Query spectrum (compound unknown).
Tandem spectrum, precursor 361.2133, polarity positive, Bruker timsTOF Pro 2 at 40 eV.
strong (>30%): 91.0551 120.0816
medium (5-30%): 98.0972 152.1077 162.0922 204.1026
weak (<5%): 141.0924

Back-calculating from [M+H]+, 361.2133 - 1.0073 yields a neutral mass of 360.2060 Da.
Mass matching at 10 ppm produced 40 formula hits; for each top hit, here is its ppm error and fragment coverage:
C13H28N8O2S +1.2 ppm, 90%
C20H28N2O4 +3.1 ppm, 100%
C18H25FN6O -3.8 ppm, 99%
C14H29N6O3P +6.0 ppm, 90%
C15H26F2N6O2 -7.0 ppm, 90%
m/z 141.0924 cannot arise from C18H25FN6O, but from C20H28N2O4 it is readily C8H13O2+.
The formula C20H28N2O4 best accounts for the observed fragments, at +3.1 ppm and RDBE 8.
Product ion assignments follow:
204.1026 C12H14NO2+, loss of C8H15NO2
162.0922 C10H12NO+, loss of C10H17NO3
152.1077 C9H14NO+, loss of C11H15NO3
120.0816 C8H10N+, loss of C12H19NO4
98.0972 C6H12N+, loss of C14H17NO4
91.0551 C7H7+, loss of C13H22N2O4; benzyl/tropylium
Substructures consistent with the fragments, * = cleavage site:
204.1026 *C(=O)CCN(Cc1ccccc1)C(C)=O
162.0922 *CN(Cc1ccccc1)C(C)=O
152.1077 *CCC(=O)NC1(*)CCCCC1
120.0816 *CN(*)Cc1ccccc1
Correct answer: C1CCCC(NC(=O)CCN(Cc2ccccc2)C(C)=O)(C(=O)OC)C1 with formula C20H28N2O4
